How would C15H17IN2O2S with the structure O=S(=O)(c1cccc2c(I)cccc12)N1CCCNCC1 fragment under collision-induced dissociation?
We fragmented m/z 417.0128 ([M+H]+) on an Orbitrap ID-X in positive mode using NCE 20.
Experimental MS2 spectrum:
99.0917/18
119.0855/100
120.0888/64
121.0923/17
417.0151/56
